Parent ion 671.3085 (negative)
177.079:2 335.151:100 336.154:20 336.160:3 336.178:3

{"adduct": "[2M-H]-", "formula": "C19H20N4O2", "fragments": "335.151 C19H19N4O2-", "smiles": "Cc1ccccc1C1CC1C(=O)NCCc1nnc(-c2ccco2)[nH]1", "instrument": "Bruker timsTOF Pro 2", "collision_energy": "40 eV", "ccs": "255.1"}
